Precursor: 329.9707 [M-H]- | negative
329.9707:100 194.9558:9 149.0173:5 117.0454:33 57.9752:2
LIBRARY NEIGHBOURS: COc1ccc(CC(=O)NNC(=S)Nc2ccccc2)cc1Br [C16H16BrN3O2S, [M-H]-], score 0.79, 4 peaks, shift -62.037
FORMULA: C14H10BrN3S
GROUPS: aniline nitrogen, benzene ring, aryl bromide
SMILES: Brc1ccc(-c2nnc(Nc3ccccc3)s2)cc1
INSTRUMENT: Orbitrap ID-X
COLLISION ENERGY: NCE 20
